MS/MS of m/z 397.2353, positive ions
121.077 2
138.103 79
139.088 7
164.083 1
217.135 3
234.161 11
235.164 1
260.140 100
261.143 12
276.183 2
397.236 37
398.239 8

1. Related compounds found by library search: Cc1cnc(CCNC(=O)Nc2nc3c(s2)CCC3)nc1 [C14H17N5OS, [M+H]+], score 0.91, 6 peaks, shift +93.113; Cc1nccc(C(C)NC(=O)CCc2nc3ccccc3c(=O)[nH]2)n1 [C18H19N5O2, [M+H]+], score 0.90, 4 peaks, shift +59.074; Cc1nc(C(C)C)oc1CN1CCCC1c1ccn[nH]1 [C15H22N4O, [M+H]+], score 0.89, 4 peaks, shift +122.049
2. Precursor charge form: [M+H]+
3. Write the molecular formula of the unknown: C21H28N6O2
4. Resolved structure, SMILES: O=C(CN1CCC(NC(=O)NC2CCc3[nH]cnc3C2)CC1)Nc1ccccc1
5. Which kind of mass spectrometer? Bruker timsTOF Pro 2
6. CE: 20 eV
7. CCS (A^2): 195.6
